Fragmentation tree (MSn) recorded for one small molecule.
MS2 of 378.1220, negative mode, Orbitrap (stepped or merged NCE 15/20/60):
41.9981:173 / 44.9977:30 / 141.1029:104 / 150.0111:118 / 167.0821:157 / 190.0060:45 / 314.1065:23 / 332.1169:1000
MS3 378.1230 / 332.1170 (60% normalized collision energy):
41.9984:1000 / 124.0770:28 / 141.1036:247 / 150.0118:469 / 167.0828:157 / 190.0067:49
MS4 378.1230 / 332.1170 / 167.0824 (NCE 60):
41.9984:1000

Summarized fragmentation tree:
C18H21ClN3O4-, minus CH2O2 gives C17H19ClN3O2-, minus C9H8ClN gives C8H11N2O2-
What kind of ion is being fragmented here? [M+HCOO]-. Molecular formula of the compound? C17H20ClN3O2. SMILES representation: c1cc2ccn(CC(=O)NC3(C(N)=O)CCCCC3)c2cc1Cl. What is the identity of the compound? 1-[2-(6-chloro-1H-indol-1-yl)acetamido]cyclohexane-1-carboxamide.
